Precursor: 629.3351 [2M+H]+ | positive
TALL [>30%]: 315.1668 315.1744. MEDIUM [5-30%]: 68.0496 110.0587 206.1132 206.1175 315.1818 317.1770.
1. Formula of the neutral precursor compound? C18H22N2O3
2. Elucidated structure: Cc1nc(COc2ccc(C(=O)NC3CCCC3)cc2)oc1C
3. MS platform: Bruker timsTOF Pro 2
4. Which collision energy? stepped 20/40/60 eV
5. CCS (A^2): 250.0
